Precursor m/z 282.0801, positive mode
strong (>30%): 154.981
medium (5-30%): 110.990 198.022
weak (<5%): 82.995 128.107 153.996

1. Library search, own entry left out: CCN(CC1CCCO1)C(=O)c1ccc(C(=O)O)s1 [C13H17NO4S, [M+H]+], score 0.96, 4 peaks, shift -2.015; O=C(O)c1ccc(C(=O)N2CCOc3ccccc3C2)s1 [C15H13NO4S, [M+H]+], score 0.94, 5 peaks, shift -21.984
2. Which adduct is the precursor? [M+H]+
3. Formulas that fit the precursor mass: C7H14F3NO7 (+2.1 ppm), C13H15NO4S (+2.3 ppm), C15H17Cl2N (-3.5 ppm), C10H14ClF2N3O2 (-5.1 ppm); 30 CHNOPSFCl formulas within 10 ppm
4. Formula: C13H15NO4S
5. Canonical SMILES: O=C(O)c1ccc(C(=O)N2CCOCC2C2CC2)s1
6. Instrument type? Bruker timsTOF Pro 2
7. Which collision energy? 40 eV
8. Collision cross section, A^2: 162.2
